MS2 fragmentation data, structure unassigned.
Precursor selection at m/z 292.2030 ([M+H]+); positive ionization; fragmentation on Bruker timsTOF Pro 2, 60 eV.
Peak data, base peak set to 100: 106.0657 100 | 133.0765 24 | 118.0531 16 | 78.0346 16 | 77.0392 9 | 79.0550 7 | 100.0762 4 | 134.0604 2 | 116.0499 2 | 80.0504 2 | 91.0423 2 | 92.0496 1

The [M+H]+ assignment implies a neutral mass of 292.2030 - 1.0073 = 291.1957 Da.
Within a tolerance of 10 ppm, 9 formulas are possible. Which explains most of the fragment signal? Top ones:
C16H25N3O2 +3.6 ppm, 99%
C11H23F2N7 -8.8 ppm, 13%
C9H22FN9O +8.9 ppm, 16%
Best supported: C16H25N3O2, mass error +3.6 ppm, RDBE 6.
Can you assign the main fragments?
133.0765 C8H9N2+, loss of C8H17NO2
118.0531 C7H6N2+, loss of C9H20NO2
106.0657 C7H8N+, loss of C9H18N2O2
100.0762 C5H10NO+, loss of C11H16N2O; methylene-morpholinium
79.0550 C6H7+, loss of C10H19N3O2
78.0346 C5H4N+, loss of C11H22N2O2
77.0392 C6H5+, loss of C10H21N3O2
Possible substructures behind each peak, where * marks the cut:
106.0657 *c1ncccc1CC
100.0762 *CN1CCOCC1
78.0346 *c1cccnc1*
Pretty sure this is 3-ethyl-N-[2-methyl-3-(morpholin-4-yl)propyl]pyridine-2-carboxamide, C16H25N3O2, SMILES CCc1cccnc1C(=O)NCC(C)CN1CCOCC1.
